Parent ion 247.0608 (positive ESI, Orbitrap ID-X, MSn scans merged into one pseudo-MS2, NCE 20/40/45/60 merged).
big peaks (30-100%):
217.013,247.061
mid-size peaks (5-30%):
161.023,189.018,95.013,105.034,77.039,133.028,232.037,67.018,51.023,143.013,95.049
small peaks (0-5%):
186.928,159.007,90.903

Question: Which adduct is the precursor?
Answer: [M+H]+
Question: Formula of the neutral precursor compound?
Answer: C13H10O5
Question: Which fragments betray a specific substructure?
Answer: 77.039 = phenyl
Question: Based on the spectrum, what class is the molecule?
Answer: Furanocoumarins
Question: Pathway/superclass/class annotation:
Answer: Shikimates and Phenylpropanoids / Coumarins
Question: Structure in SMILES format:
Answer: c1(=O)ccc2c(OC)c3ccoc3c(OC)c2o1
Question: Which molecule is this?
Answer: Isopimpinellin
Question: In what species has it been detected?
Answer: Apium graveolens, Toddalia asiatica, Ruta graveolens, among others
